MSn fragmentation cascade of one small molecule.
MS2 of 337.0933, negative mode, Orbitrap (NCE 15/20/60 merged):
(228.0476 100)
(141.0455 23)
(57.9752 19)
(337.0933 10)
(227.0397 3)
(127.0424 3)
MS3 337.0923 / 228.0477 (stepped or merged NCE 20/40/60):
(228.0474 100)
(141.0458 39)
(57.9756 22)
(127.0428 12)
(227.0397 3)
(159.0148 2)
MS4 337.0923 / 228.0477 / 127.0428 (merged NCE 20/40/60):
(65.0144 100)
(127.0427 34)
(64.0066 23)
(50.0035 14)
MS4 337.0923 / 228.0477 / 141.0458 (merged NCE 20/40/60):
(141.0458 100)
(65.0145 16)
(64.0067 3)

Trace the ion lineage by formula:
C18H14FN4S-, minus C7H6F gives C11H8N4S-
{"adduct": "[M-H]-", "formula": "C18H15FN4S", "smiles": "Cn1c(SCc2ccc(F)cc2)nnc1-c1c[nH]c2ccccc12"}
